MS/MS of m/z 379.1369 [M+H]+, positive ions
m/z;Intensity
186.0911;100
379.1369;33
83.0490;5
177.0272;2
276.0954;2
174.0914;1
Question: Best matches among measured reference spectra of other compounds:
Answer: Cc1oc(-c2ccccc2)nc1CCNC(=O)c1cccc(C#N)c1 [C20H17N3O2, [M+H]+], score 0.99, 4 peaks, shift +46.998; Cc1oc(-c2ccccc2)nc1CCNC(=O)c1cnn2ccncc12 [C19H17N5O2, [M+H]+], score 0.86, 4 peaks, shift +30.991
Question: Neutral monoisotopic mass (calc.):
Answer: 378.1304
Question: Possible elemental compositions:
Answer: C13H27ClO10 (+0.9 ppm), C18H17F3N4O2 (-1.9 ppm), C18H23ClN4OS (+4.0 ppm); 68 CHNOPSFCl formulas within 5 ppm
Question: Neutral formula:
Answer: C18H17F3N4O2
Question: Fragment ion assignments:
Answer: 186.0911 C12H12NO+
Question: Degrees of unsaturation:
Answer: 11
Question: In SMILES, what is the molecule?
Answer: Cc1oc(-c2ccccc2)nc1CCNC(=O)c1cn(C)nc1C(F)(F)F
Question: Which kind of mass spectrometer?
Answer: Orbitrap ID-X
Question: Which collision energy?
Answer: 20% (normalized)
